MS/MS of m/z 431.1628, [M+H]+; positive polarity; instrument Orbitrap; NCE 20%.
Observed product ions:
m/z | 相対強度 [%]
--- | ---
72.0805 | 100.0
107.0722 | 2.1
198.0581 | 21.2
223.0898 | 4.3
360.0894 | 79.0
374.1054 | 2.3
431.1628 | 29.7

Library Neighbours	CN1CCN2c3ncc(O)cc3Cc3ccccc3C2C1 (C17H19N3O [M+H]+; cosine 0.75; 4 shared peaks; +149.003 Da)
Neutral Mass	430.1562
Formula	C22H26N2O5S
Precursor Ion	C22H27N2O5S+
Groups	ester; amide; tertiary amine; benzene ring; thiophene
Smiles	C(=O)(OCC)c1c(NC(=O)Cc2ccc3c(c2)OCO3)sc2c1CCN(C(C)C)C2
